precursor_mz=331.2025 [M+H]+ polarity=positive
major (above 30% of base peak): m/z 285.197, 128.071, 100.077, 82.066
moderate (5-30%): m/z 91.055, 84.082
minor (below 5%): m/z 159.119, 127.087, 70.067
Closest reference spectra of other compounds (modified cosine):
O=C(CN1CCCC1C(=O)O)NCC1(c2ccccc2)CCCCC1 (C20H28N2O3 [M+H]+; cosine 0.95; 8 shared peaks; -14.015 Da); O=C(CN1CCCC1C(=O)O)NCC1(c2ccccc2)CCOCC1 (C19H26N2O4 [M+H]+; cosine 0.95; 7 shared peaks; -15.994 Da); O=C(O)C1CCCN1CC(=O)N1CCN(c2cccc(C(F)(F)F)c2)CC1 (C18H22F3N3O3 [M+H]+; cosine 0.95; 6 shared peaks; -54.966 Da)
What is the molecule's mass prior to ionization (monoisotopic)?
330.1943
Formula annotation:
C19H26N2O3
Best-matching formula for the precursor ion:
C19H27N2O3+
Which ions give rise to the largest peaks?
285.197 C18H25N2O+, 128.071 C6H10NO2+, 100.077 C5H10NO+, 91.055 C7H7+, 84.082 C5H10N+, 82.066 C5H8N+, 70.067 C4H8N+
Do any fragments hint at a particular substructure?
70.067 = pyrrolinium (proline/pyrrolidine immonium)
Compound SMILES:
O=C(CN1CCCC1C(=O)O)NCC1(c2ccccc2)CCCC1
Which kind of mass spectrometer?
Bruker timsTOF Pro 2
Which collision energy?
40 eV
CCS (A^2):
182.4
